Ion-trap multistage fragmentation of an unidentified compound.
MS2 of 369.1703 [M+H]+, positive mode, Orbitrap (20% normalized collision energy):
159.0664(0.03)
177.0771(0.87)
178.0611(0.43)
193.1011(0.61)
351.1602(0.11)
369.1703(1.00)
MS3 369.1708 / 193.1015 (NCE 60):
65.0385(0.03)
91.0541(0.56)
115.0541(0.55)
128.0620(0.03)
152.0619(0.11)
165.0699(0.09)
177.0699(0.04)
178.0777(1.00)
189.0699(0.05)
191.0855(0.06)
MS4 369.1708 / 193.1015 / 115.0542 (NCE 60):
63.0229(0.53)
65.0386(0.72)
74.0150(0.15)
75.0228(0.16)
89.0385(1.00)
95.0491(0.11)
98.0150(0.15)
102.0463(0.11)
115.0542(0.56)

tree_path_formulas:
C23H21N4O+, minus C8H8N4O gives C15H13+, minus C6H6 gives C9H7+
Q: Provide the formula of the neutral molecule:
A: C23H20N4O
Q: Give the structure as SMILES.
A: c12[nH]c(C)nc1nccc2C(=O)N1CCc2ccccc2C1c1ccccc1
